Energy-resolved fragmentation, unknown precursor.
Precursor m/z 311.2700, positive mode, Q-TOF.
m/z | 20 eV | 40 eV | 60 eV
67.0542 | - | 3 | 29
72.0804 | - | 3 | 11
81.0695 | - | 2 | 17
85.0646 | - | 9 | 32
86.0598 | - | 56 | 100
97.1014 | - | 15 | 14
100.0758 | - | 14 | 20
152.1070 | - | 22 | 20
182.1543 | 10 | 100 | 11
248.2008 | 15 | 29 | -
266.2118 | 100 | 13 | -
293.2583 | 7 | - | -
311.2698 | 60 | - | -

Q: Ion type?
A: [M+H]+
Q: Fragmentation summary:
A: 266.2118 C16H28NO2+; 248.2008 C16H26NO+; 182.1543 C11H20NO+; 152.1070 C9H14NO+; 100.0758 C5H10NO+; 97.1014 C7H13+; 85.0646 C5H9O+; 81.0695 C6H9+
Q: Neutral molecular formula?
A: C18H34N2O2
Q: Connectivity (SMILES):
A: CN(C)CCN(CC1CCCCC1)C(=O)CC1(O)CCCC1
